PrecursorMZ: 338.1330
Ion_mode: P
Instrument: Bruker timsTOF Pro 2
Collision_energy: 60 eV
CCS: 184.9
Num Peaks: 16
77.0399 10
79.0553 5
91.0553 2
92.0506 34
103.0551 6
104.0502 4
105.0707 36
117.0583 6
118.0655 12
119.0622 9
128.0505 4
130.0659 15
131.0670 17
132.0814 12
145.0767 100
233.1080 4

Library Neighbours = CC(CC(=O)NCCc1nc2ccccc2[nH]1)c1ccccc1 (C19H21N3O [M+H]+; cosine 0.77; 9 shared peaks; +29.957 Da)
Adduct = [M+H]+
Candidate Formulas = C16H17F6N (-2.4 ppm), C19H19N3OS (+2.5 ppm), C17H21FNO3P (+4.2 ppm), C13H21F2N3O3S (-4.3 ppm), C10H19N5O8 (+7.0 ppm); 59 CHNOPSFCl formulas within 10 ppm
Formula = C19H19N3OS
Diagnostic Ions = 91.0553 = benzyl/tropylium; 77.0399 = phenyl
Smiles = CSCc1nc2ccccc2n1CC(=O)N1Cc2ccccc2C1
Name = 1-(2,3-dihydro-1H-isoindol-2-yl)-2-{2-[(methylsulfanyl)methyl]-1H-1,3-benzodiazol-1-yl}ethan-1-one
